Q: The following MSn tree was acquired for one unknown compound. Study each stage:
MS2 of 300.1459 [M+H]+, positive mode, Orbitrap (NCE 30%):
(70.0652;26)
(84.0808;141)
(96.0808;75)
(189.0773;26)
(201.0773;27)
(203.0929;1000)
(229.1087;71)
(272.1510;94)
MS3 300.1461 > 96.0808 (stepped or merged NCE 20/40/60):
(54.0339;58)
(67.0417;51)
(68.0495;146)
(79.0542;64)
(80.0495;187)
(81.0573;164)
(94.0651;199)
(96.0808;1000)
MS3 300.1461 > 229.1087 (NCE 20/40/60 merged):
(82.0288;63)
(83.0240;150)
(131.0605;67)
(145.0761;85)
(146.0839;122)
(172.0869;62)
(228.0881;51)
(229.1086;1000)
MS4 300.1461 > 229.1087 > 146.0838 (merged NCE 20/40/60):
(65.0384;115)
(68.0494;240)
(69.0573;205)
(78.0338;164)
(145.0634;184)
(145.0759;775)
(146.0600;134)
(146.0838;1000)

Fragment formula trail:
C15H18N5O2+ -(C9H8N4O2)-> C6H10N+
C15H18N5O2+ -(C3H5NO)-> C12H13N4O+ -(C3H3N2O)-> C9H10N2+
Which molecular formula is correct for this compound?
C15H17N5O2
Output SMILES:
Cc1noc(-c2ccc(N3CCN(C4CC4)C(=O)C3)nc2)n1
